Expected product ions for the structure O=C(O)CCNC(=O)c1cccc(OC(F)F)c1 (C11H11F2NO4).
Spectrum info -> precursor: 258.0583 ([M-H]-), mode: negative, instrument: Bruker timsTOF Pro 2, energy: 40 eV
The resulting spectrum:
95.0296 (rel. 4)
136.0400 (rel. 100)
143.0310 (rel. 11)
164.0715 (rel. 4)
186.0369 (rel. 89)
CCS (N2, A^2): 165.3
